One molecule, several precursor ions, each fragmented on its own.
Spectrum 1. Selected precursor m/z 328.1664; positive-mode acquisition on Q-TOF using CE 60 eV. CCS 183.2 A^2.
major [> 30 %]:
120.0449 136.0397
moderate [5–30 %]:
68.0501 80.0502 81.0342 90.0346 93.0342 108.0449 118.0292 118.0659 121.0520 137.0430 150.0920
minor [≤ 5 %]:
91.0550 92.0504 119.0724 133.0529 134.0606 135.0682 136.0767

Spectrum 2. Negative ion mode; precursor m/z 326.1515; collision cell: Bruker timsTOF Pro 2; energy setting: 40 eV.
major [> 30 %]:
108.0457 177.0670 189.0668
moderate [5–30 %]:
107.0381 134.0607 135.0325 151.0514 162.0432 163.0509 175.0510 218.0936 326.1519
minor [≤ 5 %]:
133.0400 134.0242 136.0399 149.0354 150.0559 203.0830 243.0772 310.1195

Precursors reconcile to 327.1591 from 328.1664 as [M+H]+; 327.1588 from 326.1515 as [M-H]-.
FORMULA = C18H21N3O3
FRAGMENTS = from the [M-H]- precursor, 189.0668 C10H9N2O2-, 177.0670 C9H9N2O2-, 175.0510 C9H7N2O2-, 163.0509 C8H7N2O2-, 108.0457 C6H6NO-
SMILES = COc1ccccc1N1CCN(C(=O)c2c[nH]c(=O)cc2C)CC1
NAME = 5-[4-(2-methoxyphenyl)piperazine-1-carbonyl]-4-methyl-1,2-dihydropyridin-2-one
